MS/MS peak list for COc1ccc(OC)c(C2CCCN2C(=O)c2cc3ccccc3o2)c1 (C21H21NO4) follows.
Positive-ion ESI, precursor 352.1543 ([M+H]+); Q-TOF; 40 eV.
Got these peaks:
| m/z | rel. int. |
|---|---|
| 145.029 | 100 |
| 191.108 | 15 |
| 121.065 | 10 |
| 160.089 | 8 |
| 176.084 | 8 |
| 137.060 | 5 |
| 161.060 | 4 |
| 149.061 | 4 |
